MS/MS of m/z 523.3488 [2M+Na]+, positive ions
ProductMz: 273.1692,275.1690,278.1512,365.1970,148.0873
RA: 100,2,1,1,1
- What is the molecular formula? C13H22N4O
- How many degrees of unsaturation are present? 5
- Connectivity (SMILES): C(=O)(NC1CC(C)(C)C1)N(C)Cc1ccn(C)n1
- Instrument: Bruker timsTOF Pro 2
- Energy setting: 40 eV
- Collision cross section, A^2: 227.5
